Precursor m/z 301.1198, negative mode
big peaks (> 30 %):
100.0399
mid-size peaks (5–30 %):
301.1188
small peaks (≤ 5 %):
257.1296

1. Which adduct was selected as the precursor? [M-H]-
2. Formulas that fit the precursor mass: C16H18N2O4 (+1.4 ppm), C13H25ClF2OS (-4.0 ppm), C7H17F3N8S (+7.2 ppm); 41 CHNOPSFCl formulas within 10 ppm
3. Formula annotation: C16H18N2O4
4. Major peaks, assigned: 100.0399 C4H6NO2-
5. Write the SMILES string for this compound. O=C(Cc1ccc(N2CCCC2=O)cc1)NC1(C(=O)O)CC1
6. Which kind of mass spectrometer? Bruker timsTOF Pro 2
7. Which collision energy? 20 eV
8. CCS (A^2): 183.9
